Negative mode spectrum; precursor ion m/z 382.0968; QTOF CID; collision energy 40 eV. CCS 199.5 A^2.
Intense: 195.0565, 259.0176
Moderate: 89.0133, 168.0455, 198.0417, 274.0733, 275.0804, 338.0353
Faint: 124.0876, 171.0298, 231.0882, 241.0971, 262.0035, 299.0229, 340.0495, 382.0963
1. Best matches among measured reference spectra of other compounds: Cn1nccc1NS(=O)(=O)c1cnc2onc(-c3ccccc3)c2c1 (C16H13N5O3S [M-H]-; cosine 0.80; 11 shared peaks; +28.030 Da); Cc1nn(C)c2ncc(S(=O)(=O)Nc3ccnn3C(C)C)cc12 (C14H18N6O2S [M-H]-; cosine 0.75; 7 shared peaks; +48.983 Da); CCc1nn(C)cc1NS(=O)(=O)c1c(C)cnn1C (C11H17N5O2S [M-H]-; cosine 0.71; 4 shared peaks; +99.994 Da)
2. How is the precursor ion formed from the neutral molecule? [M-H]-
3. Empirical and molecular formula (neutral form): C18H17N5O3S
4. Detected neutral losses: C3H6 (propene) to 340.0495
5. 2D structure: CC(C)n1ccc(NS(=O)(=O)c2cnc3onc(-c4ccccc4)c3c2)n1
